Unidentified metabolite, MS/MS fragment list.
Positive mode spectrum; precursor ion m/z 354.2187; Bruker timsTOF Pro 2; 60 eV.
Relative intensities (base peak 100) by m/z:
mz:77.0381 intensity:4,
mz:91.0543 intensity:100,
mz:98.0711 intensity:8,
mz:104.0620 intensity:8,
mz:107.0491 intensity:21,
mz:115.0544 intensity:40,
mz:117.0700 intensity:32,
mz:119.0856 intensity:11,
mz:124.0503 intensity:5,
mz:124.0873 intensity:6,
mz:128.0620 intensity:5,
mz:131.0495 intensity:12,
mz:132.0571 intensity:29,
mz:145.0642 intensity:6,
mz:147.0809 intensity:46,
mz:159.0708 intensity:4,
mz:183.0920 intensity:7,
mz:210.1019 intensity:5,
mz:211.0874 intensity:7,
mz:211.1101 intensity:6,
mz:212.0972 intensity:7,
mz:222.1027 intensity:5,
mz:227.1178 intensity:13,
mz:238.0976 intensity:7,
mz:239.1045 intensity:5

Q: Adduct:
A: [M+H]+
Q: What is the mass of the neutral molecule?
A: 353.2103
Q: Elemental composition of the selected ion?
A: C21H28N3O2+
Q: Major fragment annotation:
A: 147.0809 C10H11O+; 115.0544 C9H7+; 91.0543 C7H7+
Q: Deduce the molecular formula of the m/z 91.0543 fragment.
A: C7H7+
Q: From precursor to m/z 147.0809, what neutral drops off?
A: C11H17N3O
Q: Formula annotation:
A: C21H27N3O2
Q: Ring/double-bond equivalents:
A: 10
Q: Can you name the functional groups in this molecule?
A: amide; methoxy; benzene ring; pyrazole
Q: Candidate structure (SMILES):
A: COc1cccc(C2(C(=O)Nc3cc(C)n(C4CCCCC4)n3)CC2)c1
